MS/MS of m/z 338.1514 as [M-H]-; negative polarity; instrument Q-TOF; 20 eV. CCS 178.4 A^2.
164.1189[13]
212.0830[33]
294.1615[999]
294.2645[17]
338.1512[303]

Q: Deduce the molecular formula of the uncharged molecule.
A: C19H21N3O3
Q: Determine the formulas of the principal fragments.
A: 294.1615 C18H20N3O-; 212.0830 C12H10N3O-
Q: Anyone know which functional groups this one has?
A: lactone, amide, benzene ring, pyrazole
Q: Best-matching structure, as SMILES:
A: O=C1OC(C(=O)Nc2ccnn2C2CCCCC2)Cc2ccccc21
Q: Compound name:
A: N-(1-cyclohexyl-1H-pyrazol-5-yl)-1-oxo-3,4-dihydro-1H-2-benzopyran-3-carboxamide
